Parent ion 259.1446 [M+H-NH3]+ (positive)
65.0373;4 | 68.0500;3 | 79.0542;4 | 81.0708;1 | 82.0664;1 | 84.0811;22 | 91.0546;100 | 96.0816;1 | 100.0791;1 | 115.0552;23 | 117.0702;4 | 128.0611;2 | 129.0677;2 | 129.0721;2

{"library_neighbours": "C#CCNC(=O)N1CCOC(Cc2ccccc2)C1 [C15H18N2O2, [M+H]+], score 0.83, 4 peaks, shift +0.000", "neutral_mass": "275.1634", "candidate_formulas": "C8H21N9S (-0.7 ppm), C15H21N3O2 (+1.8 ppm), C12H22FN3O3 (-2.4 ppm), C10H22ClN7 (+4.9 ppm), C10H21F4N3O (+6.5 ppm); 8 CHNOPSFCl formulas within 10 ppm", "formula": "C15H21N3O2", "fragments": "117.0702 C9H9+, 115.0552 C9H7+, 91.0546 C7H7+, 84.0811 C5H10N+, 79.0542 C6H7+", "diagnostic_ions": "91.0546 = benzyl/tropylium", "smiles": "NC(=O)NC(=O)CN1CCCC1CCc1ccccc1", "instrument": "Bruker timsTOF Pro 2", "collision_energy": "60 eV", "ccs": "153.9"}
